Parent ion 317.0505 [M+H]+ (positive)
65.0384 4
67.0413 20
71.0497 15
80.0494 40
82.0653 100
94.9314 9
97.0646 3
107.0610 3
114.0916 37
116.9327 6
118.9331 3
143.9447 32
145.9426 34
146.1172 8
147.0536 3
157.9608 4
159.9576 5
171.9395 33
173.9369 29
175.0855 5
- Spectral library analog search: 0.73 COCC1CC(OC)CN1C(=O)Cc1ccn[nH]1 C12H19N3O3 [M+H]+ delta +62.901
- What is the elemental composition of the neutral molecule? C12H17BrN2O3
- Annotate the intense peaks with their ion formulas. 114.0916 C6H12NO+; 82.0653 C5H8N+; 80.0494 C5H6N+
- Functional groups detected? amide, methoxy, pyrrolidine, aryl bromide
- Putative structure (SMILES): COCC1CC(OC)CN1C(=O)c1cc(Br)c[nH]1
- What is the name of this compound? 4-bromo-2-[(2S,4R)-4-methoxy-2-(methoxymethyl)pyrrolidine-1-carbonyl]-1H-pyrrole
- Which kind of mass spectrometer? Bruker timsTOF Pro 2
- Energy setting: 60 eV
- CCS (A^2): 161.7
